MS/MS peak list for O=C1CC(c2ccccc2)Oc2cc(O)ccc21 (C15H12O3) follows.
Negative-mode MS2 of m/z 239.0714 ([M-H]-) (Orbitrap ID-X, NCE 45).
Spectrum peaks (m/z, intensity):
ProductMz | Height %
:-: | :-:
41.0029 | 5
91.0184 | 58
109.0290 | 5
135.0082 | 51
148.0160 | 11
167.0860 | 2
169.0653 | 5
195.0809 | 6
197.0601 | 100
239.0708 | 37
